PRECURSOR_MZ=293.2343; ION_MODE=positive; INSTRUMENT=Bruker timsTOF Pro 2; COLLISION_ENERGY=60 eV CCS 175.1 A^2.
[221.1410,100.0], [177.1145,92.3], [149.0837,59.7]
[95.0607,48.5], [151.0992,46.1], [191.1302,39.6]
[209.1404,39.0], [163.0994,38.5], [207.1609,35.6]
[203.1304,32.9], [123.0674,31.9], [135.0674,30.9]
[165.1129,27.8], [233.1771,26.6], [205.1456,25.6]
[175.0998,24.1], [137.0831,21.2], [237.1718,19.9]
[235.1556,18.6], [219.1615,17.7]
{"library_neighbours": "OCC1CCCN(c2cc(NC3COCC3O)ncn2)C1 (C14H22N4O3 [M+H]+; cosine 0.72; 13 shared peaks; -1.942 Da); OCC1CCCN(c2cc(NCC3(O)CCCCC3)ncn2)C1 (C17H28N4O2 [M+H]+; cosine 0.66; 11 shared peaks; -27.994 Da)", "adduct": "[M+H]+", "neutral_mass": "292.2263", "formula": "C16H28N4O", "smiles": "n1cnc(N(CC)CCCC)cc1N1CCCC(CO)C1"}
